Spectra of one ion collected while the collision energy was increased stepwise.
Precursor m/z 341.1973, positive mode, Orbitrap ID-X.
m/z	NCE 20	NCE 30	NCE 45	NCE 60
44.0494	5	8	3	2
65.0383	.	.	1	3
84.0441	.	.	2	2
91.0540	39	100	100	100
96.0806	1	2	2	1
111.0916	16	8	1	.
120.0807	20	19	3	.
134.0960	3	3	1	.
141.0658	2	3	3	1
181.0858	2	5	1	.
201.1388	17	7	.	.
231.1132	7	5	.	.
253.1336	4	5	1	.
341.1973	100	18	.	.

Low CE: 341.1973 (C19H25N4O2+) most intense. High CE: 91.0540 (C7H7+) most intense.
Name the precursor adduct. [M+H]+. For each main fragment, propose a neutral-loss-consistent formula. 201.1388 C13H17N2+, 120.0807 C8H10N+, 111.0916 C6H11N2+, 91.0540 C7H7+. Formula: C19H24N4O2. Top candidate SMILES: Cn1c(N2CC3CN(Cc4ccccc4)CC3C2)cc(=O)n(C)c1=O.
